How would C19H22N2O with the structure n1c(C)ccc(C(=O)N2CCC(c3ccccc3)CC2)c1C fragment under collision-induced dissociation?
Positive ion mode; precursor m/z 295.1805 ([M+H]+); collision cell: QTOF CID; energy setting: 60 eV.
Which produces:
# mass	relative abundance
136.0766	103
134.0607	147
108.0815	115
106.0659	999
93.0576	59
91.0545	29
91.0422	99
80.0498	22
79.0548	282
78.0347	30
77.0393	310
